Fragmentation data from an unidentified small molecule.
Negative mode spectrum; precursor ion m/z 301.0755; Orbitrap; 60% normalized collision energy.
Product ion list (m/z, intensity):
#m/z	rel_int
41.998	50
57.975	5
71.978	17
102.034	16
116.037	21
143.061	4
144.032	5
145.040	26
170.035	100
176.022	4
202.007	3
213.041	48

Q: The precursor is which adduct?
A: [M-H]-
Q: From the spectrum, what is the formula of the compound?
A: C14H14N4O2S
Q: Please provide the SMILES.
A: CCCCSc1nc(=O)c2nc3ccccc3c(=O)n2[nH]1
